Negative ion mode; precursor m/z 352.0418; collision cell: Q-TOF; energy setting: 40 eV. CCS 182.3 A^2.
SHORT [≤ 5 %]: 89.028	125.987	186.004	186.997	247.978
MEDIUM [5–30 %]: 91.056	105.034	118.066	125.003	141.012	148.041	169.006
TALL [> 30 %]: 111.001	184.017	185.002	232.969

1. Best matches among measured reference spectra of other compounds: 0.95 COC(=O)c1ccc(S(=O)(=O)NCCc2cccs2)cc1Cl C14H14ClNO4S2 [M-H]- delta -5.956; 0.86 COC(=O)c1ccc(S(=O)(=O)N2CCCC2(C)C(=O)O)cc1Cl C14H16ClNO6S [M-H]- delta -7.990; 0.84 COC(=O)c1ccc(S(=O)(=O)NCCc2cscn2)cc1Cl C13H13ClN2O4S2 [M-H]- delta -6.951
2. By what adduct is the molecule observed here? [M-H]-
3. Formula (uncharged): C16H16ClNO4S
4. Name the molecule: methyl 2-chloro-4-[(2-phenylethyl)sulfamoyl]benzoate
5. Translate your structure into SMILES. COC(=O)c1ccc(S(=O)(=O)NCCc2ccccc2)cc1Cl
